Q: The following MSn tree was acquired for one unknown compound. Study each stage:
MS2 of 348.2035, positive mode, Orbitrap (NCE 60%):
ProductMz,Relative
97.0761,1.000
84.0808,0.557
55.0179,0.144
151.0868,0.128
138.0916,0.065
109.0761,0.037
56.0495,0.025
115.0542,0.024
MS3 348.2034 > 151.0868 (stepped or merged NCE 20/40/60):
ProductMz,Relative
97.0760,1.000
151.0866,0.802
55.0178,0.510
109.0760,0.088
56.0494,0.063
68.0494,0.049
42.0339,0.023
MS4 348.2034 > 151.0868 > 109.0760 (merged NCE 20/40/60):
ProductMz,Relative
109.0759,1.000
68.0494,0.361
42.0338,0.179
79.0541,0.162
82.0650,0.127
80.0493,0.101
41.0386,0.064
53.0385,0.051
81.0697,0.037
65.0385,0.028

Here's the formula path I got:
C17H26N5O3+ -(C9H15N3O2)-> C8H11N2O+ -(C2H2O)-> C6H9N2+
{"adduct": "[M+H]+", "formula": "C17H25N5O3", "smiles": "Cc1cc(C)n(CCC(=O)N2CCCC(OCc3nc(C)no3)C2)n1", "name": "3-(3,5-DIMETHYL-1H-PYRAZOL-1-YL)-1-{3-[(3-METHYL-1,2,4-OXADIAZOL-5-YL)METHOXY]PIPERIDIN-1-YL}PROPAN-1-ONE"}
